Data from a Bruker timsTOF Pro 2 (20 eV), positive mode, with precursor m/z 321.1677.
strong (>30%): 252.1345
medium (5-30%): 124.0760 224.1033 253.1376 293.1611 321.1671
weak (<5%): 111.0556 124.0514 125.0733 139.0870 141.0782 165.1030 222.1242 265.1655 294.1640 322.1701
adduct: [M+H]+
formula: C14H20N6O3
smiles: CCn1cc(OC2CN(C(=O)CCn3ccnn3)CC2O)cn1
name: 1-[(3R,4R)-3-[(1-ethyl-1H-pyrazol-4-yl)oxy]-4-hydroxypyrrolidin-1-yl]-3-(1H-1,2,3-triazol-1-yl)propan-1-one
